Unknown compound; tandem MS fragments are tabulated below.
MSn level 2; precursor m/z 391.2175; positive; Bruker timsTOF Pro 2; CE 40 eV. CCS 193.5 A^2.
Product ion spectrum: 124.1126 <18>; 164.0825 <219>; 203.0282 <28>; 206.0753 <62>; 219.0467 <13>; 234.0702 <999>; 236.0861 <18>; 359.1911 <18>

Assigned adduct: [M+H]+. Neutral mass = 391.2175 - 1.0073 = 390.2102 Da.
Elemental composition C20H30N4O2S (+3.3 ppm, RDBE 8), picked from 69 formulas within 10 ppm.
Taking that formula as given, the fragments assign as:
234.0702 C11H12N3OS+, loss of C9H19NO
206.0753 C10H12N3S+, loss of C10H19NO2
Likely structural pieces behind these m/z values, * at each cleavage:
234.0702 *Cc1csc(-c2c(C)c(C)nn(C)c2=O)n1
Match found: C20H30N4O2S / CCCC1(COC)CCCN1Cc1csc(-c2c(C)c(C)nn(C)c2=O)n1
